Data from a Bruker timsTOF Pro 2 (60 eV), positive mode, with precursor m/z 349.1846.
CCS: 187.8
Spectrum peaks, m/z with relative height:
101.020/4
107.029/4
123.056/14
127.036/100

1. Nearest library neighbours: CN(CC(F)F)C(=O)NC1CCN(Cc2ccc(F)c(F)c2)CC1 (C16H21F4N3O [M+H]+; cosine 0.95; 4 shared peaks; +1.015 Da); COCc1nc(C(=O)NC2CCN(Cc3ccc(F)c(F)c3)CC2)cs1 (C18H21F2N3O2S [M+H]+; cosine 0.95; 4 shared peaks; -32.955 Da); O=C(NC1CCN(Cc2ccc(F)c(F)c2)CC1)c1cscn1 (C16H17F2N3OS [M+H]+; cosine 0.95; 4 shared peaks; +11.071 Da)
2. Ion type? [M+H]+
3. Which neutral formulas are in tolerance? C18H22F2N4O (+3.3 ppm), C11H25N8O3P (-4.0 ppm), C15H26F2N4OS (-6.4 ppm); 41 CHNOPSFCl formulas within 10 ppm
4. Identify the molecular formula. C18H22F2N4O
5. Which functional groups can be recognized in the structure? amide; tertiary amine; benzene ring; piperidine; pyrazole; aryl fluoride
6. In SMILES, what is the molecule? Cc1cc(C(=O)NC2CCCN(Cc3c(F)cccc3F)C2)n(C)n1
